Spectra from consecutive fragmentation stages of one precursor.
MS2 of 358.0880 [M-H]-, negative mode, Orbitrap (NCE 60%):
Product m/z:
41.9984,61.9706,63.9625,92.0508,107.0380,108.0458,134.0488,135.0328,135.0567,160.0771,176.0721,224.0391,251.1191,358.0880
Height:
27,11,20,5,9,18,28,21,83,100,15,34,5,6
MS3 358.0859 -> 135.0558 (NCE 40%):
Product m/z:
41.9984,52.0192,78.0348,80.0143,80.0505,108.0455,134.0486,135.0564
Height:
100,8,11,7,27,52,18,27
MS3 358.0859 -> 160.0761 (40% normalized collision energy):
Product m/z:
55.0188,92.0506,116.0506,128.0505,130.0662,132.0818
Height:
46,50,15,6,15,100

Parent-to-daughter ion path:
C17H16N3O4S- -(C10H9NO3S)-> C7H7N2O-
C17H16N3O4S- -(C7H6N2O3S)-> C10H10NO-
Formula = C17H17N3O4S
Smiles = O=C1CCCN1c1ccc(S(=O)(=O)Nc2cnc3c(c2)CCO3)cc1
